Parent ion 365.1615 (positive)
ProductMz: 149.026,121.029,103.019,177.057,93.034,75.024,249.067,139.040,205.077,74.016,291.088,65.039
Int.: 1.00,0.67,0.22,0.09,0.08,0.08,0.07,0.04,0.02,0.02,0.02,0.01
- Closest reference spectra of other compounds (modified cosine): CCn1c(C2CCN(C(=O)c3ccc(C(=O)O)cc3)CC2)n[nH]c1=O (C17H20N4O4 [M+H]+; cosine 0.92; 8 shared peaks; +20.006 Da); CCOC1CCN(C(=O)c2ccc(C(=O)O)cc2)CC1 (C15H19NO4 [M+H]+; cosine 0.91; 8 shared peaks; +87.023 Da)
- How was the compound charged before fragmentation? [M+H]+
- Formulas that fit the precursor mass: C20H20N4O3 (+1.9 ppm), C12H24F4N4O2S (-3.8 ppm), C16H26ClFN2O4 (-6.3 ppm), C14H25ClN4O5 (+7.9 ppm); 84 CHNOPSFCl formulas within 10 ppm
- Based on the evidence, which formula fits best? C20H20N4O3
- Interpreted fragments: 177.057 C13H7N+; 121.029 C7H5O2+; 103.019 C7H3O+
- Structure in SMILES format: CCOC(=O)c1ccc(C(=O)Nc2ccccc2-c2nc(CC)n[nH]2)cc1
- Instrument: Bruker timsTOF Pro 2
- CE: 60 eV
- Collision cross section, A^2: 194.9
